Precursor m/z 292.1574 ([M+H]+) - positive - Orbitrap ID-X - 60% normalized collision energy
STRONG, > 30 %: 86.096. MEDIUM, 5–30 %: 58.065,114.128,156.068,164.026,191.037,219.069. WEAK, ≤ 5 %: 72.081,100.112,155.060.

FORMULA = C16H22ClN3
SMILES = N(CC)(CC)CCCNc1ccnc2cc(Cl)ccc12
NAME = AQ-13 free base
